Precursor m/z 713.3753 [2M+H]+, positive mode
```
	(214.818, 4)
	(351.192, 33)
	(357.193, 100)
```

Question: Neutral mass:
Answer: 356.1848
Question: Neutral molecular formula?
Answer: C19H24N4O3
Question: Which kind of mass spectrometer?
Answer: Bruker timsTOF Pro 2
Question: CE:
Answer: 20 eV
Question: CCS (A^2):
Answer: 270.0
